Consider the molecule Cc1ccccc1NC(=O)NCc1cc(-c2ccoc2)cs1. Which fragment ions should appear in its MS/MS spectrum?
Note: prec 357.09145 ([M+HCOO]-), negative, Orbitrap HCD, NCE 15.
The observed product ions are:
44.99766 / 100; 106.06562 / 16; 204.01146 / 23; 311.08502 / 100
